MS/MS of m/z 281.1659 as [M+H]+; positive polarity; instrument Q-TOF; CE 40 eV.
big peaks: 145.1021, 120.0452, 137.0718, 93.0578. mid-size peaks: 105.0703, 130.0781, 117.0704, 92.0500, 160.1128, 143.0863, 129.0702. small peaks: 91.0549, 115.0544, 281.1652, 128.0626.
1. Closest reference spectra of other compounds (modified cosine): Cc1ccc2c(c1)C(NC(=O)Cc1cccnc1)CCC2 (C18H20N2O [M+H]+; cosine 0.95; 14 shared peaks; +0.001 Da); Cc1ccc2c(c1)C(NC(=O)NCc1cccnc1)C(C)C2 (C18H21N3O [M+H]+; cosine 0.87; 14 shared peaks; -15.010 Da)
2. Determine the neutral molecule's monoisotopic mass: 280.1576
3. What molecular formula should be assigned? C18H20N2O
4. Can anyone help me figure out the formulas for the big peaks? 145.1021 C11H13+; 137.0718 C7H9N2O+; 120.0452 C7H6NO+; 105.0703 C8H9+; 93.0578 C6H7N+
5. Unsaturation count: 10
6. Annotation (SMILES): Cc1ccc2c(c1)C(NC(=O)Cc1cccnc1)C(C)C2
